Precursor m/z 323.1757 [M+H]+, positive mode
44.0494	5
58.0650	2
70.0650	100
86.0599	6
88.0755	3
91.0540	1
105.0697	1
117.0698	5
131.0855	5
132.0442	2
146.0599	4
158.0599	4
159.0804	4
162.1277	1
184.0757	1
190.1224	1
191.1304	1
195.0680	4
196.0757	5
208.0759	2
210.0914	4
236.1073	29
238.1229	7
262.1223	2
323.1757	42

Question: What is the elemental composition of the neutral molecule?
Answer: C20H22N2O2
Question: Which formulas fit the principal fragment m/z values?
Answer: 238.1229 C16H16NO+; 236.1073 C16H14NO+; 131.0855 C10H11+; 117.0698 C9H9+; 70.0650 C4H8N+
Question: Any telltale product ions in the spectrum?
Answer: 70.0650 = pyrrolinium (proline/pyrrolidine immonium)
Question: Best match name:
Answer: Gelsemine
Question: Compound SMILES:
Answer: C=CC12CN(C)C3C4COC(CC41)C1(C(=O)Nc4ccccc41)C32
Question: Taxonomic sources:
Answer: Gelsemium elegans, Gelsemium sempervirens
Question: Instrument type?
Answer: Orbitrap ID-X
Question: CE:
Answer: 45% (normalized)
